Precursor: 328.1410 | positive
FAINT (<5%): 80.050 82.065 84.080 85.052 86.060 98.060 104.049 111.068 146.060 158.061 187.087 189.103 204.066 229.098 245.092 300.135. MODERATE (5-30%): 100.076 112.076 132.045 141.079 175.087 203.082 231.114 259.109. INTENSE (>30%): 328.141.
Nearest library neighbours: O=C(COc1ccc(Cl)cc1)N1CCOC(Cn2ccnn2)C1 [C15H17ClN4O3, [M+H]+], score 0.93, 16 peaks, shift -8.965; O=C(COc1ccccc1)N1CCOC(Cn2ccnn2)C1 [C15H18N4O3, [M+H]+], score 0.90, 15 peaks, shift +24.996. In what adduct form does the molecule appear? [M+H]+. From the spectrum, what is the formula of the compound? C16H17N5O3. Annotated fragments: 259.109 C14H15N2O3+; 231.114 C13H15N2O2+; 203.082 C11H11N2O2+; 175.087 C10H11N2O+; 141.079 C5H9N4O+; 132.045 C8H6NO+; 112.076 C6H10NO+; 100.076 C5H10NO+. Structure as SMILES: N#Cc1ccc(OCC(=O)N2CCOC(Cn3ccnn3)C2)cc1. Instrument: Bruker timsTOF Pro 2. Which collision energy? 20 eV. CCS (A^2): 167.9.
